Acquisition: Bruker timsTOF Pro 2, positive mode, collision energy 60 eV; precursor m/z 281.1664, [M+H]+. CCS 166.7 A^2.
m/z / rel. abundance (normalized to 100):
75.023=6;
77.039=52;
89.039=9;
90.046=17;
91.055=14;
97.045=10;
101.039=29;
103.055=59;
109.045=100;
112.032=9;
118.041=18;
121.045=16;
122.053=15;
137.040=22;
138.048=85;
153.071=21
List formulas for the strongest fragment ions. 138.048 C8H7FO+, 109.045 C7H6F+, 103.055 C8H7+. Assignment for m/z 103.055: C8H7+. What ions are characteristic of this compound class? 109.045 = fluorobenzyl; 91.055 = benzyl/tropylium; 77.039 = phenyl. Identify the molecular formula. C15H21FN2O2. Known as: 3-cyclopentyl-1-[1-(3-fluoro-4-methoxyphenyl)ethyl]urea. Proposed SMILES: COc1ccc(C(C)NC(=O)NC2CCCC2)cc1F.
